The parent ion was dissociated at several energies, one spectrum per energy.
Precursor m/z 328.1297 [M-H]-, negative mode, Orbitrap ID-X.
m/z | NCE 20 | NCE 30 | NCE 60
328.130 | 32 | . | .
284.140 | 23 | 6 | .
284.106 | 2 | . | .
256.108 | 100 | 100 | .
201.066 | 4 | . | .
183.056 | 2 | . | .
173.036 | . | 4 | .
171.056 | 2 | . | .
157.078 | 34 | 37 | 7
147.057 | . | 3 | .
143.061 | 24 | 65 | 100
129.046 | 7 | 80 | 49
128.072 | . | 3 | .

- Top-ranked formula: C17H19N3O4
- SMILES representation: c12cccnc1c(C(=O)N(CCC(=O)O)C1CCOCC1)ncc2
